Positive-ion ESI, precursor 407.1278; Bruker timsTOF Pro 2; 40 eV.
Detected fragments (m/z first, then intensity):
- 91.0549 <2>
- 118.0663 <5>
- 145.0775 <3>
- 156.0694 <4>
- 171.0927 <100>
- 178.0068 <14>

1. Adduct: [M+H]+
2. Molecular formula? C22H19ClN4O2
3. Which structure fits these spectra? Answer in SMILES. Cc1onc(-c2ccccc2Cl)c1C(=O)NC(C)c1nccn1-c1ccccc1
4. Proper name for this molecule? 3-(2-chlorophenyl)-5-methyl-N-[1-(1-phenyl-1H-imidazol-2-yl)ethyl]-1,2-oxazole-4-carboxamide
